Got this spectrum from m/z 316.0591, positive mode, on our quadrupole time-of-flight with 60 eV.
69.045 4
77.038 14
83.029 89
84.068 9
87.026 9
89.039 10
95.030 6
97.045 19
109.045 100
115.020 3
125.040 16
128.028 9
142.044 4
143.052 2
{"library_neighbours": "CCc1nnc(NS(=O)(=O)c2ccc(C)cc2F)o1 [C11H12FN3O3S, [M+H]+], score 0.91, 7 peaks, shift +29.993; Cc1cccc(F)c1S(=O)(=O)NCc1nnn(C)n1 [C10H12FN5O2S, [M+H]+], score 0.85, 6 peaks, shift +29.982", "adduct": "[M+H]+", "formula": "C12H14FN3O2S2", "fragments": "128.028 C4H6N3S+; 109.045 C7H6F+; 97.045 C6H6F+; 89.039 C7H5+; 77.038 C6H5+", "diagnostic_ions": "109.045 = fluorobenzyl, 77.038 = phenyl", "smiles": "Cc1ccc(S(=O)(=O)Nc2nnc(C(C)C)s2)c(F)c1"}
